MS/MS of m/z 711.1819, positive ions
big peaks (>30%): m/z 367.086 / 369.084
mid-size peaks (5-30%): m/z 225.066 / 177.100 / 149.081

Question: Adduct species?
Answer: [2M+Na]+
Question: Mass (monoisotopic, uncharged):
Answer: 344.0961
Question: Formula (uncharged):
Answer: C15H21ClN2O3S
Question: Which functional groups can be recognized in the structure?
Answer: amide; sulfonamide; benzene ring; piperidine; aryl chloride
Question: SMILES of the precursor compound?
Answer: O=C(CCNS(=O)(=O)Cc1ccccc1Cl)N1CCCCC1
Question: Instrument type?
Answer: Bruker timsTOF Pro 2
Question: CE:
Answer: 60 eV
Question: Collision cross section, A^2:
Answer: 250.9
